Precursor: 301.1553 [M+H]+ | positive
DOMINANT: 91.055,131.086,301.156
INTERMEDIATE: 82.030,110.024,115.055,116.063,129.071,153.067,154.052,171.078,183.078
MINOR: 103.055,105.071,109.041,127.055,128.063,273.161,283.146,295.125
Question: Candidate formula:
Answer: C17H20N2O3
Question: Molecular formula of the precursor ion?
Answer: C17H21N2O3+
Question: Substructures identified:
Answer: amide; benzene ring; morpholine
Question: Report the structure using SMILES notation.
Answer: Cc1cc(C(=O)N2CCOC(CCc3ccccc3)C2)on1
Question: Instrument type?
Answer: Bruker timsTOF Pro 2
Question: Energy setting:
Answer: 20/40/60 eV combined
